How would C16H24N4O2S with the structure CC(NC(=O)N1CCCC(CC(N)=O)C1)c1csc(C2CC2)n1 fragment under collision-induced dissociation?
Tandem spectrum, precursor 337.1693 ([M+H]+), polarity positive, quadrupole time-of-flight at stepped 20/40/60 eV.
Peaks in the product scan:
strong, over 30%: [152.054 143.119]
medium, 5 to 30%: [195.060 126.092 337.170 169.098 85.011 186.124]
weak, up to 5%: [124.022]
Collision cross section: 178.3
